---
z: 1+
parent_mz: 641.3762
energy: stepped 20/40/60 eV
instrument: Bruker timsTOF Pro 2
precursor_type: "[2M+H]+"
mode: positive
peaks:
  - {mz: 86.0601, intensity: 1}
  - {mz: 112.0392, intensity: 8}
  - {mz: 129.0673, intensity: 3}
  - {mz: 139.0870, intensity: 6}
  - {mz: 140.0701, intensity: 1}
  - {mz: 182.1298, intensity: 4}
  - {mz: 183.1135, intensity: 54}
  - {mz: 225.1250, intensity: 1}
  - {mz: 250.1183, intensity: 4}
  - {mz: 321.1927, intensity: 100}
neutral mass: 320.1848
formula: C16H24N4O3
precursor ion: C32H49N8O6+
smiles: Cc1n[nH]c(C)c1C1COCCN1C(=O)CC(=O)NCC1CC1
